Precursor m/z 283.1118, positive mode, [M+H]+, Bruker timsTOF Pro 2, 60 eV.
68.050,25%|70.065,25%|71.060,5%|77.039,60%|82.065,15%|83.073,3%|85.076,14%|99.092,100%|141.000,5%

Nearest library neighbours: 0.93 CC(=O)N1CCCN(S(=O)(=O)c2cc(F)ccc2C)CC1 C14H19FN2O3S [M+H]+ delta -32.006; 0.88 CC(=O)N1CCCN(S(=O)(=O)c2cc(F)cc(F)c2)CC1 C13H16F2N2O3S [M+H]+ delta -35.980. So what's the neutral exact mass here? 282.1038. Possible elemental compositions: C13H16ClFN4 (-0.8 ppm), C13H18N2O3S (+2.5 ppm), C14H11FN6 (+5.7 ppm); 30 CHNOPSFCl formulas within 10 ppm. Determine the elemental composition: C13H18N2O3S. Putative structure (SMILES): CC(=O)N1CCCN(S(=O)(=O)c2ccccc2)CC1.
